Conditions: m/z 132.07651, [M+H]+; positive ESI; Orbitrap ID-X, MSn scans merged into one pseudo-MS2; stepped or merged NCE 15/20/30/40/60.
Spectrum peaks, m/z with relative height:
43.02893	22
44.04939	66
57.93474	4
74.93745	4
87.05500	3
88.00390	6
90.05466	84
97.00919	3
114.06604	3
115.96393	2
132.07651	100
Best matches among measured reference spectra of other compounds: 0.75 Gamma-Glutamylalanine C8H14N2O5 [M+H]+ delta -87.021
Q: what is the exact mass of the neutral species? 131.0695
Which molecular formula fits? C4H9N3O2
Peak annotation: 90.05466 C3H8NO2+; 87.05500 C3H7N2O+; 44.04939 C2H6N+; 43.02893 CH3N2+
Biosynthetic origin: Amino acids and Peptides / Small peptides / Aminoacids
Which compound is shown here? creatine
Enter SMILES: CN(CC(=O)O)C(=N)N
Which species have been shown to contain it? Homo sapiens, Mus musculus
